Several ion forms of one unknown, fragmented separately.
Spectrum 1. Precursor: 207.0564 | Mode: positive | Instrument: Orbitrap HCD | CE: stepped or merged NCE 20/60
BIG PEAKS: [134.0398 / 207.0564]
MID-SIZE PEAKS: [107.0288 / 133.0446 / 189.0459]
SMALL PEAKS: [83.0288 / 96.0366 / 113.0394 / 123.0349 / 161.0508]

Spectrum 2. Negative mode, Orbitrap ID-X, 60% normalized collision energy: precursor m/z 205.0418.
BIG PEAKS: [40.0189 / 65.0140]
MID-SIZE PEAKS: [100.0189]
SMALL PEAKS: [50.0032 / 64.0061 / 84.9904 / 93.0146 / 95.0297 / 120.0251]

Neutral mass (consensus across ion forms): 206.0491 from 207.0564 as [M+H]+; 206.0491 from 205.0418 as [M-H]-
1. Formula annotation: C10H7FN2O2
2. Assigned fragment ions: from the [M+H]+ precursor, 189.0459 C10H6FN2O+
3. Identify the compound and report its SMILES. c1cc(F)ccc1-c1cc(C(=O)O)[nH]n1
4. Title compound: 5-(4-fluorophenyl)-1H-pyrazole-3-carboxylic acid
